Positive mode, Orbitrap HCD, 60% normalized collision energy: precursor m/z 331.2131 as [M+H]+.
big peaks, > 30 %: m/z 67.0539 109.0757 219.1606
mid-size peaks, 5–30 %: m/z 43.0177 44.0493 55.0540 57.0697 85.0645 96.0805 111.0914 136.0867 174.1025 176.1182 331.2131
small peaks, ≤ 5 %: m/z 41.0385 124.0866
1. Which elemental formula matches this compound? C18H26N4O2
2. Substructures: amide, aniline nitrogen, pyrrolidine, pyrimidine
3. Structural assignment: Cc1ncnc(N2CC3CN(C(=O)C4CCOCC4)CC3C2)c1C
